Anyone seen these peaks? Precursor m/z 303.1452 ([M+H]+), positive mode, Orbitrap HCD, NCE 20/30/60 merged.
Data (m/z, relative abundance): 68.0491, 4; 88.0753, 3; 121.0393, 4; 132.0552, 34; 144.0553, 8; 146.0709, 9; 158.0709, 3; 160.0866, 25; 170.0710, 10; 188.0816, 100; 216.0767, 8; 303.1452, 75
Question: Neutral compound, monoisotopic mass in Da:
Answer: 302.1379
Question: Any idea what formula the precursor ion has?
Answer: C15H19N4O3+
Question: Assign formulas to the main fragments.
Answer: 216.0767 C11H10N3O2+, 188.0816 C10H10N3O+, 170.0710 C10H8N3+, 160.0866 C9H10N3+, 146.0709 C8H8N3+, 144.0553 C8H6N3+, 132.0552 C7H6N3+, 121.0393 C6H5N2O+
Question: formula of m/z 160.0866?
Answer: C9H10N3+
Question: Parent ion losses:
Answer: C4H9NO (morpholine) to 216.0767
Question: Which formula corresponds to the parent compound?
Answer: C15H18N4O3
Question: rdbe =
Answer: 9
Question: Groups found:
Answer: amide; aniline nitrogen; nitrile; pyridine; morpholine
Question: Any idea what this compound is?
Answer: 2-[2-(morpholine-4-carbonyl)morpholin-4-yl]pyridine-4-carbonitrile
Question: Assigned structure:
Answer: N#Cc1ccnc(N2CCOC(C(=O)N3CCOCC3)C2)c1
